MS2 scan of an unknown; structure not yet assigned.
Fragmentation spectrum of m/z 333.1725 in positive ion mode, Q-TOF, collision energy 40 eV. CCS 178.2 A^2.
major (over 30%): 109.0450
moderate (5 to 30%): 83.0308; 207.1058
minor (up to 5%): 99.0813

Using [M+H]+, the arithmetic 333.1725 - 1.0073 gives 332.1652 Da for M.
Formula: C17H21FN4O2, +1.1 ppm, RDBE 9 (one of 41 candidates at 10 ppm).
So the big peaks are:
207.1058 C10H12FN4+, loss of C7H10O2
109.0450 C7H6F+, loss of C10H16N4O2; fluorobenzyl
With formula C17H21FN4O2, the structure that explains the spectrum is Cc1c(NC(=O)C2CCCOC2C)nnn1Cc1ccccc1F.
